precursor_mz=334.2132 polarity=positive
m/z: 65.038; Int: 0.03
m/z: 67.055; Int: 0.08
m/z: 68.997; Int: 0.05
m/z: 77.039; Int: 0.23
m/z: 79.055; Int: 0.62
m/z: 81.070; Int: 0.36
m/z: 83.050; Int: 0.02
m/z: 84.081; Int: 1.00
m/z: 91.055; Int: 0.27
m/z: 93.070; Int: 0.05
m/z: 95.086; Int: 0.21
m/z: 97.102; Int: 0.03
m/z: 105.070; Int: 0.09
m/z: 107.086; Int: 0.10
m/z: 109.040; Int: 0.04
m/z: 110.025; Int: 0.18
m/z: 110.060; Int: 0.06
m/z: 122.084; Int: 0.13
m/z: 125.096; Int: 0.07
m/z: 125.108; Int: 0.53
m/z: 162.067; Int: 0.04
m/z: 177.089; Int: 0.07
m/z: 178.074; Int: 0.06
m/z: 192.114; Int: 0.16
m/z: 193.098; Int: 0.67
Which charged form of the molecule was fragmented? [M+H]+. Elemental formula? C18H27N3O3. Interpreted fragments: 193.098 C10H13N2O2+; 125.108 C7H13N2+; 95.086 C7H11+; 91.055 C7H7+; 84.081 C5H10N+; 81.070 C6H9+; 79.055 C6H7+; 77.039 C6H5+. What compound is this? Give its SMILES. Cc1nc(C(C)(C)C)[nH]c(=O)c1C(=O)NC1CCCC2OCCC12. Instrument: Bruker timsTOF Pro 2. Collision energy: 60 eV. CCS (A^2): 183.2.
